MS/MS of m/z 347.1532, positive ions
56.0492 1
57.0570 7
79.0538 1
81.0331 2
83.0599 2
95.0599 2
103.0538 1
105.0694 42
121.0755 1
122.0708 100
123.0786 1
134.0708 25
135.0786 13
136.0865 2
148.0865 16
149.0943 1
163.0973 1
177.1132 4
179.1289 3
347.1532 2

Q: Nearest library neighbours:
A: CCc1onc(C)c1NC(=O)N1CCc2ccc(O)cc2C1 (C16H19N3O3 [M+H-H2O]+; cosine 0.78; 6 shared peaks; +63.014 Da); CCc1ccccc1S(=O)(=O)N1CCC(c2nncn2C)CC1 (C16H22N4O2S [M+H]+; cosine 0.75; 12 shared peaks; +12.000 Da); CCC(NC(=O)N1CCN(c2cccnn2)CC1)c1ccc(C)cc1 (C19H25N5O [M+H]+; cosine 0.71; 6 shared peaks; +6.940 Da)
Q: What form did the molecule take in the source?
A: [M+H]+
Q: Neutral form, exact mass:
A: 346.1463
Q: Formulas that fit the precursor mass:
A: C17H22N4O2S (-1.2 ppm), C17H28ClO3P (-1.5 ppm), C17H19F5N2 (-2.6 ppm), C14H23FN4O3S (-4.5 ppm); 32 CHNOPSFCl formulas within 5 ppm
Q: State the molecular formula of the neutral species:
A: C17H22N4O2S
Q: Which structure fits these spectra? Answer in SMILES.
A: c1ccccc1CCS(=O)(=O)N(C)C1CN(c2ccc(C)nn2)C1
Q: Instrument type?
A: Orbitrap ID-X
Q: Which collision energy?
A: NCE 45%
